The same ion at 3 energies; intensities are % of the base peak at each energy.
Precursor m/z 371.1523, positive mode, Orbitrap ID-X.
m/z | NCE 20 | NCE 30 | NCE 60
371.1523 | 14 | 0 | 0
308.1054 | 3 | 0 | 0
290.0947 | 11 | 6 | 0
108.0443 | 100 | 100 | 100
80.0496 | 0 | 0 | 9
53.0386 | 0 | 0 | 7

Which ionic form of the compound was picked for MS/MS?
[M+H]+
Which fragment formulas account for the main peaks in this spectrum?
290.0947 C14H13FN3O3+; 108.0443 C6H6NO+
What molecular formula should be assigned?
C19H19FN4O3
Structure, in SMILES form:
Cn1cccc1C(=O)N1CCC(n2c(=O)[nH]c3ccc(F)cc3c2=O)CC1
Best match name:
6-fluoro-3-(1-(1-methyl-1H-pyrrole-2-carbonyl)piperidin-4-yl)quinazoline-2,4(1H,3H)-dione
